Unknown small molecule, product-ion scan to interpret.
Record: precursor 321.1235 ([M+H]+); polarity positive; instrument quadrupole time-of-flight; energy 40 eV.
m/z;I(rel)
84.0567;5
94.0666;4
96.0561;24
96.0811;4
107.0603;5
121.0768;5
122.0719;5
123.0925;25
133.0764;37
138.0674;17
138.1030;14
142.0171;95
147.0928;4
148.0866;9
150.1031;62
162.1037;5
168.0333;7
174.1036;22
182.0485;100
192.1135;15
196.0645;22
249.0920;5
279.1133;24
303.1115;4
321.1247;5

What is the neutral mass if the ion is [M+H]+? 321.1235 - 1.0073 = 320.1162 Da.
Formula: C14H17ClN6O, +3.1 ppm, RDBE 9 (one of 59 candidates at 10 ppm).
Explained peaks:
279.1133 C12H16ClN6+, loss of ketene (C2H2O)
182.0485 C8H9ClN3+, loss of C6H9N3O
150.1031 C8H12N3+, loss of C6H6ClN3O
142.0171 C5H5ClN3+, loss of C9H13N3O
133.0764 C8H9N2+, loss of C6H9ClN4O
123.0925 C7H11N2+, loss of C7H7ClN4O
96.0561 C4H6N3+, loss of C10H12ClN3O
For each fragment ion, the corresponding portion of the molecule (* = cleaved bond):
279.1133 *Nc1c[nH]nc1C1CCCN(c2ncc(Cl)cn2)C1
182.0485 *CCCN(C*)c1ncc(Cl)cn1
150.1031 *c1c[nH]nc1C1CCCN(*)C1
Pretty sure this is CC(=O)Nc1c[nH]nc1C1CCCN(c2ncc(Cl)cn2)C1 - formula checks out as C14H17ClN6O.
